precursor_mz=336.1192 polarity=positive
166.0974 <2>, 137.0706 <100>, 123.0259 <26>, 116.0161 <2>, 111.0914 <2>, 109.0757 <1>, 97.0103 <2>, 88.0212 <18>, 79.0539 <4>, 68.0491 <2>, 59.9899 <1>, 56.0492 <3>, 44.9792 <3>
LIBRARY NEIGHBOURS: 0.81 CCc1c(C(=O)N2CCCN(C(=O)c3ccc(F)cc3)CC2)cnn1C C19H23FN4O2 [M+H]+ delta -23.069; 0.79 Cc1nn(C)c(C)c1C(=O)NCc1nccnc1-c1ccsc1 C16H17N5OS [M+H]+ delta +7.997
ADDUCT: [M+H]+
CANDIDATE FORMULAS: C8H23ClN5O5P (-1.8 ppm), C16H21N3OS2 (-2.0 ppm), C8H14F5N7O2 (-3.0 ppm); 35 CHNOPSFCl formulas within 5 ppm
FORMULA: C16H21N3OS2
PRECURSOR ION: C16H22N3OS2+
FRAGMENTS: 137.0706 C7H9N2O+, 123.0259 C7H7S+, 88.0212 C3H6NS+
RDBE: 8
GROUPS: amide; thioether; thiophene; pyrazole
SMILES: Cc1nn(C)c(C)c1C(=O)N1CCSC(c2cccs2)CC1
INSTRUMENT: Orbitrap ID-X
COLLISION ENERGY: NCE 60
